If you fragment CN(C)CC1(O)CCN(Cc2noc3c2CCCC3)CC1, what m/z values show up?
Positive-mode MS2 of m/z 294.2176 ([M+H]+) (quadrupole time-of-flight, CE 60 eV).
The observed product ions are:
82.066 381
94.066 654
96.081 663
98.061 237
108.082 999
110.097 410
112.113 637
138.116 252
Collision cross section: 170.6
